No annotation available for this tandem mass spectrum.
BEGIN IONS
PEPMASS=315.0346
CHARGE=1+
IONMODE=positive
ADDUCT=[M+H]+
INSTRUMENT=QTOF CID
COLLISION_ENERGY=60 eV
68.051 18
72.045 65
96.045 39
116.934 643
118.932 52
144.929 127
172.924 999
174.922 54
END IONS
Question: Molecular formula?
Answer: C12H15BrN2O3
Question: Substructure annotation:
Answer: amide, pyrrolidine, furan, aryl bromide
Question: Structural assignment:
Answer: CN(C)C(=O)C1CCN(C(=O)c2cc(Br)co2)C1
